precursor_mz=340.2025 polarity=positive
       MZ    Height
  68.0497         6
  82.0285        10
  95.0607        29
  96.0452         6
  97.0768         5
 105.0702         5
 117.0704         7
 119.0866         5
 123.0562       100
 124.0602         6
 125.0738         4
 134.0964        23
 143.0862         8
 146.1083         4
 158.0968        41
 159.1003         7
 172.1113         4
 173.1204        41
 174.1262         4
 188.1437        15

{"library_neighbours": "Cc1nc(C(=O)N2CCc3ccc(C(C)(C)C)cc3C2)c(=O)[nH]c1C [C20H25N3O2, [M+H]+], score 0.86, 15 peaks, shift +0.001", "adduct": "[M+H]+", "candidate_formulas": "C13H25N9S (-0.4 ppm), C14H31Cl2N5 (-1.3 ppm), C20H25N3O2 (+1.6 ppm), C18H30NO3P (-3.3 ppm), C16H31ClFNO3 (-7.2 ppm); 29 CHNOPSFCl formulas within 10 ppm", "formula": "C20H25N3O2", "fragments": "173.1204 C12H15N+, 158.0968 C11H12N+, 123.0562 C6H7N2O+", "smiles": "Cc1nc(C(=O)N2CCc3cc(C(C)(C)C)ccc3C2)c(=O)[nH]c1C", "instrument": "Bruker timsTOF Pro 2", "collision_energy": "60 eV", "ccs": "191.7"}
